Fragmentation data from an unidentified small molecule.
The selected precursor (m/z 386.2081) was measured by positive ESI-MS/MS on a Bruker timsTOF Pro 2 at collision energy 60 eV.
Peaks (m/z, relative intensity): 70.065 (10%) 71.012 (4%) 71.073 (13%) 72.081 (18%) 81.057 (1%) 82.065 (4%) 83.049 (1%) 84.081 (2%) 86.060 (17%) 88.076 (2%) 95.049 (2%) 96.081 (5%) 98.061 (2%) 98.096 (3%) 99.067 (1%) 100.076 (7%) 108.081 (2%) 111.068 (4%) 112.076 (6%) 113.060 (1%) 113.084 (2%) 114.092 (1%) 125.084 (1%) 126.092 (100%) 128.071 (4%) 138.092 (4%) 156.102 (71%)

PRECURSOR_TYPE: [M+H]+
What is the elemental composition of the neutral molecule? C21H27N3O4
Structure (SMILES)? O=C(CN1CCOC2(CCOC2)C1)N1c2ccccc2NC(=O)C12CCCC2
